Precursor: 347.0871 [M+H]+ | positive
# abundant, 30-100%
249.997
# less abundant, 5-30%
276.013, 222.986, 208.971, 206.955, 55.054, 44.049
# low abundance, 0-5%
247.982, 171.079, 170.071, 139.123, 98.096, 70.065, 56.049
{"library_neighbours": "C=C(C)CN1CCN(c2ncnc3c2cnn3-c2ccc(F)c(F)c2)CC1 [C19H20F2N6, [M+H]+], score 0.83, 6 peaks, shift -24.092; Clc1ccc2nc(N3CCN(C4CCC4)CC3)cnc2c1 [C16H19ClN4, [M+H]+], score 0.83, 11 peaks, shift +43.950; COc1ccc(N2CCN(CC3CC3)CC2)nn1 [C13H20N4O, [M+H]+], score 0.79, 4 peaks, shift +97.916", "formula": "C16H19BrN4", "fragments": "276.013 C12H11BrN3+; 249.997 C10H9BrN3+; 208.971 C8H6BrN2+; 55.054 C4H7+; 44.049 C2H6N+", "smiles": "N1(c2ncnc3ccc(Br)cc23)CCN(C2CCC2)CC1", "instrument": "Orbitrap ID-X", "collision_energy": "60% (normalized)"}
